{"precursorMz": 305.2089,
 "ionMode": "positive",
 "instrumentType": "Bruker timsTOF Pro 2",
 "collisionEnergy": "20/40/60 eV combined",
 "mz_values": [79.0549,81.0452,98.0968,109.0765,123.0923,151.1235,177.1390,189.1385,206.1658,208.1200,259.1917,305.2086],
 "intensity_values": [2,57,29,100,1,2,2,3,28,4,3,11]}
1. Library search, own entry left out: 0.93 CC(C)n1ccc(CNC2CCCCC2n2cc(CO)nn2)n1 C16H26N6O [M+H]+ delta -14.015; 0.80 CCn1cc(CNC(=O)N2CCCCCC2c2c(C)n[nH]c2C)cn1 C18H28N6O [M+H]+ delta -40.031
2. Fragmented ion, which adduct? [M+H]+
3. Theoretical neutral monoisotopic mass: 304.2012
4. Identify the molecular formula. C15H24N6O
5. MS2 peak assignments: 109.0765 C6H9N2+, 98.0968 C6H12N+, 81.0452 C4H5N2+
6. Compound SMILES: CCn1nccc1CNC1CCCCC1n1cc(CO)nn1
